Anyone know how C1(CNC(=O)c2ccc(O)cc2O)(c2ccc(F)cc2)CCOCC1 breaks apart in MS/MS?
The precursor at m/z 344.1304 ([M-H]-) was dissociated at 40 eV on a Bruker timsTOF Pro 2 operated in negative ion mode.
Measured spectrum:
M/Z,relative abundance,Annotation
91.0187,2,C6H3O-
109.0294,15,C6H5O2-
109.0339,4,
121.0296,2,C7H5O2-
135.0091,26,C7H3O3-
164.0349,26,C8H6NO3-
165.0435,61,C8H7NO3-
179.0888,2,C11H12FO-
344.1312,100,C19H19FNO4-
Ion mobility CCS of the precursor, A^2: 181.4
